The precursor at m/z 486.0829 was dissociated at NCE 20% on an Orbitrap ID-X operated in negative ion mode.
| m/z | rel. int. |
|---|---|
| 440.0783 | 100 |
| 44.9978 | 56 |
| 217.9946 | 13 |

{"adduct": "[M+HCOO]-", "neutral_mass": "441.0851", "formula": "C18H23N3O4S3", "neutral_losses": "CH2O2 (formic acid from the adduct) to 440.0783", "smiles": "CN(C)C(=O)c1csc(S(=O)(=O)N2CCC(C(=O)NCc3cccs3)CC2)c1", "name": "1-{[4-(DIMETHYLCARBAMOYL)THIOPHEN-2-YL]SULFONYL}-N-[(THIOPHEN-2-YL)METHYL]PIPERIDINE-4-CARBOXAMIDE"}
